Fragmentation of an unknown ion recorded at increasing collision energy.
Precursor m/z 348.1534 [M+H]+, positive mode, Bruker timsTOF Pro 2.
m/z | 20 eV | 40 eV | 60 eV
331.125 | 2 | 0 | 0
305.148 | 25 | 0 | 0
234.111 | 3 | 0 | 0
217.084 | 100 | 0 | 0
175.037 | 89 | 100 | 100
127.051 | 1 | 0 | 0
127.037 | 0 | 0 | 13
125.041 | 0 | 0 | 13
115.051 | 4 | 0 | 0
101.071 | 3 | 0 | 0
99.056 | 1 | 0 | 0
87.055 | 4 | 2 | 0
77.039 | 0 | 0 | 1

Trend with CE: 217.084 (C11H12F3O+) dominant early, 175.037 (C8H6F3O+) dominant late.
{"fragments": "305.148 C14H20F3N2O2+; 217.084 C11H12F3O+; 175.037 C8H6F3O+", "formula": "C15H20F3N3O3", "name": "2-(carbamoylamino)-N-{[4-(propan-2-yloxy)-2-(trifluoromethyl)phenyl]methyl}propanamide", "smiles": "CC(C)Oc1ccc(CNC(=O)C(C)NC(N)=O)c(C(F)(F)F)c1"}
